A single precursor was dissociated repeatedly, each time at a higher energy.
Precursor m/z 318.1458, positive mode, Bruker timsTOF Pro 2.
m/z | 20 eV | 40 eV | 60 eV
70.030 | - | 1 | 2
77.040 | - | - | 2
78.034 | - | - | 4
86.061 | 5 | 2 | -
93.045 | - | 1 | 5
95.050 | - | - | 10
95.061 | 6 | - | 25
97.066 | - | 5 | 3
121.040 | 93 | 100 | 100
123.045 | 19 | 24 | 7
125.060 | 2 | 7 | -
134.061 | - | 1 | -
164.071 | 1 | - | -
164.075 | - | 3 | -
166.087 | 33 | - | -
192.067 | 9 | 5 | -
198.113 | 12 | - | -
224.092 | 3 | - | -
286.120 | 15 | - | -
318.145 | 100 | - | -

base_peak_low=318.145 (C16H20N3O4+); base_peak_high=121.040 (C6H5N2O+)
{"adduct": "[M+H]+", "fragments": "286.120 C15H16N3O3+; 198.113 C10H16NO3+; 166.087 C9H12NO2+; 123.045 C7H7O2+; 121.040 C6H5N2O+; 95.061 C5H7N2+; 95.050 C6H7O+", "formula": "C16H19N3O4", "smiles": "O1CCN(C(=O)Nc2ccncc2)C(c2ccc(COC)o2)C1", "name": "3-[5-(methoxymethyl)furan-2-yl]-N-(pyridin-4-yl)morpholine-4-carboxamide"}
